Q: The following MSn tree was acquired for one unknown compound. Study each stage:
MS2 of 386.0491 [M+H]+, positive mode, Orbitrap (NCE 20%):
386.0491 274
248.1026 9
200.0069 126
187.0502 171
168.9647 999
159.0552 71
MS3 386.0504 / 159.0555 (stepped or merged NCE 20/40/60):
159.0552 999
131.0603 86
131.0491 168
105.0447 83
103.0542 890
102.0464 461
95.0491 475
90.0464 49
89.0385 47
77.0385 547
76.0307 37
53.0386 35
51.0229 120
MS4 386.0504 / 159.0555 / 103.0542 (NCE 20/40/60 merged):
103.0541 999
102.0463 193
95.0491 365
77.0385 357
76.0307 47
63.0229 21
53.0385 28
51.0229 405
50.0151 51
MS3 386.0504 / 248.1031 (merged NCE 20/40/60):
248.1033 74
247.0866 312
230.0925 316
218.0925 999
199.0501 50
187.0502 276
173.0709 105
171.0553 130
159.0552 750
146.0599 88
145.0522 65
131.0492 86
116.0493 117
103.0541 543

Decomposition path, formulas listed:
C18H17BrN3O2+, minus C9H10BrNO gives C9H7N2O+, minus CN2O gives C8H7+
Identify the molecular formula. C18H16BrN3O2. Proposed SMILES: CN(Cc1ccccc1Br)C(=O)Cc1n[nH]c(=O)c2ccccc12.
